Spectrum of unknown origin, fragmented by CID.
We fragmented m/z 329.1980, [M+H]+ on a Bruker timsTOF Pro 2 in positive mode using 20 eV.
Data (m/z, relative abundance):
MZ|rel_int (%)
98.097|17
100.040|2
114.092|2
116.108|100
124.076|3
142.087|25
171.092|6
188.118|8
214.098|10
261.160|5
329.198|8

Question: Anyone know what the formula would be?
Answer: C18H24N4O2
Question: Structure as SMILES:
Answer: CC1CC(O)CCN1C(=O)NCc1cccc(Cn2cccn2)c1
